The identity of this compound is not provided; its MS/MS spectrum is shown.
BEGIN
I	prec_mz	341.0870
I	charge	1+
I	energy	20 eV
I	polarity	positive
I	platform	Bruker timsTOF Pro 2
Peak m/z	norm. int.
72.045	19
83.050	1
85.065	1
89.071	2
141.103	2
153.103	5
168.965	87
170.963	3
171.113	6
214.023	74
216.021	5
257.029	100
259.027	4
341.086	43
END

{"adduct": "[M+H]+", "formula": "C15H21BrN2O2", "smiles": "CN(C)C(=O)N(Cc1cccc(Br)c1)C1CCOCC1"}
